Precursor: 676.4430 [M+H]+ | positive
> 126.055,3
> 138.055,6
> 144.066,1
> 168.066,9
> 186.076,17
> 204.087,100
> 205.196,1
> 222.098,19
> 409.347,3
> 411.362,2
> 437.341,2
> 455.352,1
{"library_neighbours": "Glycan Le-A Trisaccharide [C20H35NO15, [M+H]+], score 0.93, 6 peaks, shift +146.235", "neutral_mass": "675.4346", "formula": "C38H61NO9", "np_class": "Terpenoids > Triterpenoids", "smiles": "C1CC2(C)C(CC=C3C4CC(C)(C)CCC4(C(=O)O)C(O)CC32C)C2(C)CCC(OC3OC(CO)C(O)C(O)C3NC(C)=O)C(C)(C)C12", "reported_from": "Tetrapleura tetraptera", "instrument": "Orbitrap ID-X", "collision_energy": "NCE 20"}
